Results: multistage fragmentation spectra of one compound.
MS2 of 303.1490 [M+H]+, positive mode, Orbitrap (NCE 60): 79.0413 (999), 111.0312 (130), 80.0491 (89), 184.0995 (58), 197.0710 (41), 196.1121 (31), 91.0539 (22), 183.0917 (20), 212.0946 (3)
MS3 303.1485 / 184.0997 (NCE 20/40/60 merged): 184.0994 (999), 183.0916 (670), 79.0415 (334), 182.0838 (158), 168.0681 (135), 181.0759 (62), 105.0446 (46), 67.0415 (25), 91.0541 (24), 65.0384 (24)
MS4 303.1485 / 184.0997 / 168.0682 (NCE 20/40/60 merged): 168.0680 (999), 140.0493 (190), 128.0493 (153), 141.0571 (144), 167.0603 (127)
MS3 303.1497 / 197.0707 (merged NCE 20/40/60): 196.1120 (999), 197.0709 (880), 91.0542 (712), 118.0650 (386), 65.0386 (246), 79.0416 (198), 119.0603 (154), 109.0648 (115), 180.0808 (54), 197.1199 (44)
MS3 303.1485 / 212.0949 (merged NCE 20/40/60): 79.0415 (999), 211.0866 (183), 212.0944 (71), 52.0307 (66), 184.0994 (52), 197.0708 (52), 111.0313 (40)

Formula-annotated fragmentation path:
C20H19N2O+, minus C8H7O gives C12H12N2+, minus CH4 gives C11H8N2+
C20H19N2O+, minus C8H10 gives C12H9N2O+
C20H19N2O+, minus C7H7 gives C13H12N2O+
1. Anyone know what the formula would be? C20H18N2O
2. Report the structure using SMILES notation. Cc1ccc(N(Cc2ccccc2)C(=O)c2ccncc2)cc1
